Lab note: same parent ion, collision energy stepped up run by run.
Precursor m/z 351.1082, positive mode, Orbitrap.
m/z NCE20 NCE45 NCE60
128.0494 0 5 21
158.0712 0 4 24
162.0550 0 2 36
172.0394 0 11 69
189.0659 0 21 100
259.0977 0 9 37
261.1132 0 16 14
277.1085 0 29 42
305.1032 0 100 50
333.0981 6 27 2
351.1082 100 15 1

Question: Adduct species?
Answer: [M+H]+
Question: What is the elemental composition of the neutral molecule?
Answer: C18H14N4O4
Question: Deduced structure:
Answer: O=C(O)c1cccc(Nc2ccnc(Nc3cccc(C(=O)O)c3)n2)c1
